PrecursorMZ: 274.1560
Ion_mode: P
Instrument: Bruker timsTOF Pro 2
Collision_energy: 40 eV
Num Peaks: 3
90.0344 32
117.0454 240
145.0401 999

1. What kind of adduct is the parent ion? [M+H]+
2. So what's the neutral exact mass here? 273.1477
3. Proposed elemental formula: C15H19N3O2
4. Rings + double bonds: 8
5. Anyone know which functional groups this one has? amide, pyridine
6. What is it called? N-(2,2-dimethyloxan-4-yl)-1H-pyrrolo[2,3-b]pyridine-2-carboxamide
7. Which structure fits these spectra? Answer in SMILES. c1ccnc2[nH]c(C(=O)NC3CCOC(C)(C)C3)cc12
